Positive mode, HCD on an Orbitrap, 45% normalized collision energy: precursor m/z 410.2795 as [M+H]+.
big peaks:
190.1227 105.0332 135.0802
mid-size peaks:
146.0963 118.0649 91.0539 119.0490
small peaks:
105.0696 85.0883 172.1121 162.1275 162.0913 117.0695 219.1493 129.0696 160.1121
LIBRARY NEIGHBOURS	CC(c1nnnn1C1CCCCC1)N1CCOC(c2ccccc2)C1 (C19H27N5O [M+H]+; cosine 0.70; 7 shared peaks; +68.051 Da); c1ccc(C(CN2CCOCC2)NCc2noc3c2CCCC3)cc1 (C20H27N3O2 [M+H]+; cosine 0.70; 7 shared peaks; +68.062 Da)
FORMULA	C25H35N3O2
DIAGNOSTIC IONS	105.0332 = benzoyl, 91.0539 = benzyl/tropylium
SMILES	O=C(c1ccc(CN(CC)CC)cc1)N(CCc1ccccc1OC)C1CCNC1
